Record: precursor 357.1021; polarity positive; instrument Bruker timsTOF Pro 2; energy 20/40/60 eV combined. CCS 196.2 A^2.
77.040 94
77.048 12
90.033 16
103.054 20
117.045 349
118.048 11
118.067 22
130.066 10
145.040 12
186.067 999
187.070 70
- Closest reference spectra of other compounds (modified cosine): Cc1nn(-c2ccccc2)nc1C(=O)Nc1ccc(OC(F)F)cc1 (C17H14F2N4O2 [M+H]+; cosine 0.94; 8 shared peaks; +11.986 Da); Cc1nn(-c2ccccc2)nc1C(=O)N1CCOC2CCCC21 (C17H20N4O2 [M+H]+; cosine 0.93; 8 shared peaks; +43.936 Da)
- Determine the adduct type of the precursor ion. [M+H]+
- How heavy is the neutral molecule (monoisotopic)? 356.0943
- Candidate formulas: C17H16N4O3S (+1.4 ppm), C22H13FN2O2 (-3.6 ppm), C16H20O7S (+5.2 ppm), C13H18F2O9 (+8.2 ppm); 114 CHNOPSFCl formulas within 10 ppm
- Assigned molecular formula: C17H16N4O3S
- Assign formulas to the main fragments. 186.067 C10H8N3O+, 77.040 C6H5+
- Which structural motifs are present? amide; sulfone; benzene ring
- Translate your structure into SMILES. Cc1nn(-c2ccccc2)nc1C(=O)Nc1cccc(S(C)(=O)=O)c1
